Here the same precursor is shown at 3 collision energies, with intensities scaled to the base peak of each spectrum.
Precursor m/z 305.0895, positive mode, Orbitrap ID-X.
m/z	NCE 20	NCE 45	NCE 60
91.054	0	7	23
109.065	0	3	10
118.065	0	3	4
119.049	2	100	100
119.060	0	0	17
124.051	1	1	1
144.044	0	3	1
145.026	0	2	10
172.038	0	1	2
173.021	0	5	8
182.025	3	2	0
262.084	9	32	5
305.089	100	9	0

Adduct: [M+H]+
Fragments: 145.026 C7H4F3+, 119.060 C7H7N2+, 91.054 C7H7+
Formula: C16H11F3N2O
Smiles: c1(C(F)(F)F)ccc(-c2nnc(-c3ccc(C)cc3)o2)cc1
